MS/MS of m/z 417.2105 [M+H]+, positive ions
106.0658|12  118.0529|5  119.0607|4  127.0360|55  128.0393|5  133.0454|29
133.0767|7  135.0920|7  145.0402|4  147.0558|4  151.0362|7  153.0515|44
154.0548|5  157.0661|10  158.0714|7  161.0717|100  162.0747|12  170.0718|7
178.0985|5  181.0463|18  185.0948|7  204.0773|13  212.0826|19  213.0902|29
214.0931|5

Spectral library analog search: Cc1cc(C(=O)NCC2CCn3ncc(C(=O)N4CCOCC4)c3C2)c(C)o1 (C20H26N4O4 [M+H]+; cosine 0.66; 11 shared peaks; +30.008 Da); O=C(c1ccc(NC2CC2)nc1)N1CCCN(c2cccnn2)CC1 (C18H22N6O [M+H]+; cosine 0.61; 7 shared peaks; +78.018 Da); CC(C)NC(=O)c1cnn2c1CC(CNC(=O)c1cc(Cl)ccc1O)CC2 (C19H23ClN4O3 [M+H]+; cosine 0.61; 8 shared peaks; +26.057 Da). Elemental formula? C22H26F2N4O2. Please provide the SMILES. CC(C)NC(=O)c1cnn2c1CC(CNC(=O)C1CC1c1c(F)cccc1F)CC2. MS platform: Bruker timsTOF Pro 2. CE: 60 eV. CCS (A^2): 200.7.
